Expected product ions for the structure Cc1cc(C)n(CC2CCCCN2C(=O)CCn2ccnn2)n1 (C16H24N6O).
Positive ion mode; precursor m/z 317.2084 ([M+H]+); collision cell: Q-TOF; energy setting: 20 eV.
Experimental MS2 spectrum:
152.108=100 C9H14NO+
221.140=13 C11H17N4O+
248.176=7 C14H22N3O+
317.209=23 C16H25N6O+
